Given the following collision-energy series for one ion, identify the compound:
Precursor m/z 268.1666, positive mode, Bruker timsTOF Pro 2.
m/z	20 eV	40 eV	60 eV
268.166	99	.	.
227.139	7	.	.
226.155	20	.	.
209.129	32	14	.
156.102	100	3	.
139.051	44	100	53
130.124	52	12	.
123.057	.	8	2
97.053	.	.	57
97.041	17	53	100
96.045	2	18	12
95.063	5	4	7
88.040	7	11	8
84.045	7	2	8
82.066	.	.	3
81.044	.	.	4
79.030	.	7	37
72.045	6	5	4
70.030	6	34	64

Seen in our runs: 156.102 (C8H14NO2+) tops the low-energy scan, 97.041 (C4H5N2O+) tops the high-energy scan.
Fragmented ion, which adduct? [M+H]+
Major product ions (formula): 226.155 C11H20N3O2+, 209.129 C11H17N2O2+, 156.102 C8H14NO2+, 139.051 C6H7N2O2+, 130.124 C7H16NO+, 97.053 C5H7NO+, 97.041 C4H5N2O+, 96.045 C5H6NO+
Neutral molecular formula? C13H21N3O3
What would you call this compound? N-[(2-methyl-1,3-oxazol-5-yl)methyl]-2-propylmorpholine-4-carboxamide
Predicted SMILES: CCCC1CN(C(=O)NCc2cnc(C)o2)CCO1
